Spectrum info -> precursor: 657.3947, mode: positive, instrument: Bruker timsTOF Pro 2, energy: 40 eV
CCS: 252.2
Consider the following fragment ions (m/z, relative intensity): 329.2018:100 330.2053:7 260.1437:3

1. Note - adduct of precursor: [2M+H]+
2. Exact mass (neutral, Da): 328.1933
3. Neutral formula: C15H28N4O2S
4. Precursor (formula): C30H57N8O4S2+
5. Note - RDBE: 4
